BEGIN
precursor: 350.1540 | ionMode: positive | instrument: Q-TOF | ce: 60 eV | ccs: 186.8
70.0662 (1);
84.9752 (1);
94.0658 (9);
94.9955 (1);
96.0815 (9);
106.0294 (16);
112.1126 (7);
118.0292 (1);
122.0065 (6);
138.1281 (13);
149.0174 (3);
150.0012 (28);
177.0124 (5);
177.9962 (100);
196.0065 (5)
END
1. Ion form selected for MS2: [M+H]+
2. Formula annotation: C17H23N3O3S
3. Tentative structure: c1(-c2nc(C(=O)NCC(O)CN3CCC(C)CC3)cs2)ccoc1
